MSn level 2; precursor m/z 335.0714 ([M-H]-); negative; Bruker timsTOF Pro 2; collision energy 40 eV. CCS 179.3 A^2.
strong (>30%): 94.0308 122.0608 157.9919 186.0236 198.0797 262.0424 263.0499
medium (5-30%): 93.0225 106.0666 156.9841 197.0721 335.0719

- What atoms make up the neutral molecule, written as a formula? C15H16N2O5S
- Assigned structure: CCOc1ccc(S(=O)(=O)Nc2ccc(C)c(C(=O)O)c2)cn1
